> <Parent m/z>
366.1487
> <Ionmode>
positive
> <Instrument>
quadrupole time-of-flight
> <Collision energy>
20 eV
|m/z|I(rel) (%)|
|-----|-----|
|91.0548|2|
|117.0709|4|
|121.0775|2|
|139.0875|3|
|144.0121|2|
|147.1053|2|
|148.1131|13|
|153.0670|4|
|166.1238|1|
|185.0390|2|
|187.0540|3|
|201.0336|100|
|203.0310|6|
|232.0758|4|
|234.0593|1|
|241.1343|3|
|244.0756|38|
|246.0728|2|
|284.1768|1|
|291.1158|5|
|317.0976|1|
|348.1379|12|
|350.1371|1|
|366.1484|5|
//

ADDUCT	[M+H]+
NEUTRAL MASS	365.1409
FORMULA	C17H23N3O4S
PRECURSOR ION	C17H24N3O4S+
FRAGMENTS	348.1379 C17H22N3O3S+, 291.1158 C15H19N2O2S+, 148.1131 C10H14N+
GROUPS	amide, alcohol, sulfonamide, benzene ring
SMILES	CNC(=O)c1cc(S(=O)(=O)N(C)CC(O)Cc2ccccc2)cn1C
